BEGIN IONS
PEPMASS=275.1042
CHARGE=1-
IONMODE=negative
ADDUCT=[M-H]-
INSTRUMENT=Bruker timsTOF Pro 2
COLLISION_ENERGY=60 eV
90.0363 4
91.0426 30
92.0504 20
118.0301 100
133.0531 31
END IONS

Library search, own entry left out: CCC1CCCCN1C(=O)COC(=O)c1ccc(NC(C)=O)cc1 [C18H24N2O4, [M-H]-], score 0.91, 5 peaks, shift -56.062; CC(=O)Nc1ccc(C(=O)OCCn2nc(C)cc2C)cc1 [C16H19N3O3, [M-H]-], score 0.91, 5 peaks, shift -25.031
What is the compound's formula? C14H16N2O4
Write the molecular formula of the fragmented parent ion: C14H15N2O4-
Title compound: (cyclopropylcarbamoyl)methyl 4-acetamidobenzoate
Output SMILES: c1(C(=O)OCC(=O)NC2CC2)ccc(NC(C)=O)cc1
